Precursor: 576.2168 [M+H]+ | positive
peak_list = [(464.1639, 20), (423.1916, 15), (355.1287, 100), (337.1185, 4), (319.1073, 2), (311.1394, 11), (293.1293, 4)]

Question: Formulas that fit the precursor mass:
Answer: C31H33N3O6S (+0.9 ppm), C34H29F4NO3 (+2.0 ppm), C27H33N3O11 (-3.5 ppm), C30H36F2NO4PS (+4.3 ppm); 265 CHNOPSFCl formulas within 5 ppm
Question: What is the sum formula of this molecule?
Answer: C31H33N3O6S
Question: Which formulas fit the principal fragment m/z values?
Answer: 464.1639 C25H26N3O4S+, 337.1185 C19H17N2O4+, 311.1394 C18H19N2O3+, 293.1293 C18H17N2O2+
Question: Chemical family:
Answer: Benzene and substituted derivatives / Benzenesulfonamides
Question: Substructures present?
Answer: amide, methoxy, sulfonamide, carbamate, benzene ring, indole
Question: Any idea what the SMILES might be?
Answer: COc1cc(C(=O)NS(=O)(=O)c2ccccc2C)ccc1Cc1cn(C)c2ccc(NC(=O)OC3CCCC3)cc12
Question: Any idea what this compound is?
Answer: zafirlukast
Question: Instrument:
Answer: Orbitrap ID-X
Question: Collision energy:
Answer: NCE 15
